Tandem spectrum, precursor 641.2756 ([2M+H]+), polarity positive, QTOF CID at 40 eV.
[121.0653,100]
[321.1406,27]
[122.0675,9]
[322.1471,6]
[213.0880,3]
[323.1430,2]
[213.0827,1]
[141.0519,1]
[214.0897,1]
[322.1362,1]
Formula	C17H18F2N2O2
Precursor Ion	C34H37F4N4O4+
Fragments	321.1406 C17H19F2N2O2+, 121.0653 C8H9O+
Smiles	COc1ccc(CNC(=O)NC(C)c2ccc(F)cc2F)cc1
